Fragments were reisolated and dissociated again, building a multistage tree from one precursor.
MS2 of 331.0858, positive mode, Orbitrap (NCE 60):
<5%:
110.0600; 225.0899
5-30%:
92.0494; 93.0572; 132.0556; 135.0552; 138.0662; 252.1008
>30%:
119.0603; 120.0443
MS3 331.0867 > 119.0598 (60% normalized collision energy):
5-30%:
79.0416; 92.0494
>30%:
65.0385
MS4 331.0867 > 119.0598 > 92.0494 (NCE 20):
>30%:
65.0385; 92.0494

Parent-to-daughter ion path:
C15H15N4O3S+ -(C8H8N2O3S)-> C7H7N2+ -(CHN)-> C6H6N+
Adduct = [M+H]+
Formula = C15H14N4O3S
Smiles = CS(=O)(=O)Nc1ccc(-c2nc(Cc3cccnc3)no2)cc1
Name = N-(4-{3-[(pyridin-3-yl)methyl]-1,2,4-oxadiazol-5-yl}phenyl)methanesulfonamide
